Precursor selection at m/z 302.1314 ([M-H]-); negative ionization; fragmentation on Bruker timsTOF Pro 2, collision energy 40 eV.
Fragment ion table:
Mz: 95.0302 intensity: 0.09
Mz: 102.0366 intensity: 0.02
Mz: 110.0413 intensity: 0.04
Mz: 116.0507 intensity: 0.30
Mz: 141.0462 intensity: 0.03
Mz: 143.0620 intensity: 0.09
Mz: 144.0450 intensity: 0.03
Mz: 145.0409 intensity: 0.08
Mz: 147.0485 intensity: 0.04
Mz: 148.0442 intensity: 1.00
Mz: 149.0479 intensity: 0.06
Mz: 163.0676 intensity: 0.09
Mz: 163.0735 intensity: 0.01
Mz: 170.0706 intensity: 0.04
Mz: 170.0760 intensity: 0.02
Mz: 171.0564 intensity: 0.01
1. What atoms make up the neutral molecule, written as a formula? C16H18FN3O2
2. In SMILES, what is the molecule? Cc1c(NC(=O)C(O)C2CCC2)cnn1-c1ccccc1F
